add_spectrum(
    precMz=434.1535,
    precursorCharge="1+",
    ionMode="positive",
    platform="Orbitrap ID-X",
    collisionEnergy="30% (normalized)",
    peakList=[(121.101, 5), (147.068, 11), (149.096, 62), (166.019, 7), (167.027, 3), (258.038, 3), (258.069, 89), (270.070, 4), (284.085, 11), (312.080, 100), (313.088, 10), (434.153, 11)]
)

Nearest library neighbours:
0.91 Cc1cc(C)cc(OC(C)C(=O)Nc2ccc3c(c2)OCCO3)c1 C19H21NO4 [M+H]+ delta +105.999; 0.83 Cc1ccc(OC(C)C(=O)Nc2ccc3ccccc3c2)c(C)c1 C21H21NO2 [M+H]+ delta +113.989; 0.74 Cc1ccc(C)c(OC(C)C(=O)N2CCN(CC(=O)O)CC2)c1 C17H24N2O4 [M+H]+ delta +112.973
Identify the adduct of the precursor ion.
[M+H]+
Formulas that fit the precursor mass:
C24H23N3O3S (+0.5 ppm), C9H24F5N9OS2 (-0.7 ppm), C17H33Cl2NO5S (+1.3 ppm), C19H24ClN7OS (+2.5 ppm); 101 CHNOPSFCl formulas within 5 ppm
Elemental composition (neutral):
C24H23N3O3S
SMILES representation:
Cc1ccc(C)c(OC(C)C(=O)Nc2ccc(-c3csc4nc(C)cc(=O)n34)cc2)c1
